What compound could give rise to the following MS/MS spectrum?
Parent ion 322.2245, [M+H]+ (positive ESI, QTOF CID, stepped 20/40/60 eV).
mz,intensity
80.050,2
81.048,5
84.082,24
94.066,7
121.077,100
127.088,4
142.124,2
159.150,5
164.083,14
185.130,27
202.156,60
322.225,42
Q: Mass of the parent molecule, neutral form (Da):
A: 321.2165
Q: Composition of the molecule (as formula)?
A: C16H27N5O2
Q: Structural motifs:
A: alcohol; tertiary amine; urea; pyrrolidine; pyrazole
Q: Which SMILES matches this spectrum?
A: CC1C(N(C)CCO)CCN1C(=O)NC1CCCn2nccc21
